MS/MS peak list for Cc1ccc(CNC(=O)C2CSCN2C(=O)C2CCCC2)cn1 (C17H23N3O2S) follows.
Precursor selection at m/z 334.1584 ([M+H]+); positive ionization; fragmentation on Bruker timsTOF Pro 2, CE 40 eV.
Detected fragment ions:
[69.0702] 0.90 / [88.0220] 0.54 / [97.0651] 0.29 / [106.0658] 0.89 / [108.0815] 0.82 / [123.0923] 1.00 / [135.0920] 0.24 / [238.1015] 0.93
